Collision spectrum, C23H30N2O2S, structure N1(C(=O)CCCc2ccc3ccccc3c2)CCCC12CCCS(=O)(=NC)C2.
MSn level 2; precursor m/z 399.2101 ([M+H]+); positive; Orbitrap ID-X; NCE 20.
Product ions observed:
122.0963  81 (C8H12N+)
125.0832  39 (C7H11NO+)
154.0683  45 (C8H12NS+)
156.0839  31 (C8H14NS+)
167.1303  101 (C10H17NO+)
172.0791  512 (C8H14NOS+)
180.1384  48 (C11H18NO+)
197.0959  49 (C14H13O+)
278.1534  32 (C19H20NO+)
320.2007  600 (C22H26NO+)
368.1670  61 (C22H26NO2S+)
399.2099  1000 (C23H31N2O2S+)
